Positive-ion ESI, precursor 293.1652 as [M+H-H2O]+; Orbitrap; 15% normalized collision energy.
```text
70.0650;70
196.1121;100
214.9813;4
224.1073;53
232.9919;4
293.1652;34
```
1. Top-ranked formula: C19H22N2O2
2. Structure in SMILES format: O=C(NC(c1ccccc1)C(O)c1ccccc1)C1CCCN1
